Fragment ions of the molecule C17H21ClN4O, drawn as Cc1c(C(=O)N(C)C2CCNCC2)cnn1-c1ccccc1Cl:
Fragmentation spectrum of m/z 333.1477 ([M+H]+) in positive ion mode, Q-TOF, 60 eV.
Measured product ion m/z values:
moz=111.001 height=29 id=C6H4Cl+; moz=128.050 height=26; moz=150.012 height=35; moz=152.027 height=65; moz=155.061 height=58; moz=156.069 height=43 id=C10H8N2+; moz=164.027 height=26; moz=167.038 height=15; moz=184.064 height=32; moz=191.037 height=12 id=C10H8ClN2+; moz=219.033 height=100 id=C11H8ClN2O+
Ion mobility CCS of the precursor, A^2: 183.9
